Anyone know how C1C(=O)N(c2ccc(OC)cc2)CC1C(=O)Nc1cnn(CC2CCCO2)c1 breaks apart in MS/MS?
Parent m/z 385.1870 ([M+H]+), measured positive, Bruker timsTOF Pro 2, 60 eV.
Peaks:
136.0762 <1000>; 121.0528 <257>; 108.0573 <205>; 93.0576 <54>; 138.0667 <51>; 222.1240 <46>; 77.0389 <29>; 94.0416 <28>
